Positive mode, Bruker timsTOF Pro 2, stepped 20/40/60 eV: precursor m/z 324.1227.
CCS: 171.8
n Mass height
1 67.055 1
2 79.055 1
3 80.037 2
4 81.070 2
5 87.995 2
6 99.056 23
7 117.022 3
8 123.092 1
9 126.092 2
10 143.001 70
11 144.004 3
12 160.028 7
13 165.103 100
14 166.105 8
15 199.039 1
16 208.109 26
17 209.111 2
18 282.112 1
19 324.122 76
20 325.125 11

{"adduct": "[M+H]+", "precursor_ion": "C14H19ClN5O2+", "fragments": "165.103 C9H13N2O+, 160.028 C5H7ClN3O+, 143.001 C5H4ClN2O+, 117.022 C4H6ClN2+, 99.056 C4H7N2O+", "formula": "C14H18ClN5O2", "groups": "amide, pyrazole, aryl chloride", "smiles": "Cc1nnc(CC2CCC(NC(=O)c3c(Cl)cnn3C)C2)o1"}
